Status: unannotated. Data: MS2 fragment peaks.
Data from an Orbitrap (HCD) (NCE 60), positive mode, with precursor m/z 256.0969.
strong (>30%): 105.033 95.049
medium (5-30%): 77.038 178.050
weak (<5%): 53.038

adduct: [M+H]+
neutral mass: 255.0895
precursor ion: C15H14NO3+
fragments: 178.050 C9H8NO3+; 105.033 C7H5O+; 77.038 C6H5+; 53.038 C4H5+
neutral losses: C6H6 (benzene) to 178.050
diagnostic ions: 105.033 = benzoyl, 77.038 = phenyl
formula: C15H13NO3
rdbe: 10
class: Organic oxygen compounds > Organooxygen compounds > Carbonyl compounds
groups: carboxylic acid, ketone, benzene ring
smiles: O=C(c1ccccc1)c1ccc2n1CCC2C(=O)O
name: Ketorolac
